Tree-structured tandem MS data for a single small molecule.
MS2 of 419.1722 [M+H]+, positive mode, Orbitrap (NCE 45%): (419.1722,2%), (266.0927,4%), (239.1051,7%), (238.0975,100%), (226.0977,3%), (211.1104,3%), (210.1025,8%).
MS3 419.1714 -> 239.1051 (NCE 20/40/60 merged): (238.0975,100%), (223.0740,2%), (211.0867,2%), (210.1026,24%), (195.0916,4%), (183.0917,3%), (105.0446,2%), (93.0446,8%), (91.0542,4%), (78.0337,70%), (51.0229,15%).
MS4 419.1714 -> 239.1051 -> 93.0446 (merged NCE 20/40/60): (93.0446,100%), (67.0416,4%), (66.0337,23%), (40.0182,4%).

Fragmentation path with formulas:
C23H23N4O4+ -(C9H10NO3)-> C14H13N3O+
formula: C23H22N4O4
smiles: c1ccnc2c1n(CC(=O)Nc1cc(OC)ccc1OC)c(=O)n2-c1ccc(C)cc1
name: N-(2,5-DIMETHOXYPHENYL)-2-[3-(4-METHYLPHENYL)-2-OXO-1H,2H,3H-IMIDAZO[4,5-B]PYRIDIN-1-YL]ACETAMIDE
